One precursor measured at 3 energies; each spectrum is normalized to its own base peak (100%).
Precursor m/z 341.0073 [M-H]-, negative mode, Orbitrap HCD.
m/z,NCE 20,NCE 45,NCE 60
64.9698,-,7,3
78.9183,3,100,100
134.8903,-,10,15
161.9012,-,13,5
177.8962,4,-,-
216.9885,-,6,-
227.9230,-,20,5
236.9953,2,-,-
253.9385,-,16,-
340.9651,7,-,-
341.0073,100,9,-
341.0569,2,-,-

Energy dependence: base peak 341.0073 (C12H14BrN4OS-) at low CE -> 78.9183 (Br-) at high CE.
Which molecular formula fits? C12H15BrN4OS
SMILES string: Brc1cc2ncnc(NCCN3CCOCC3)c2s1
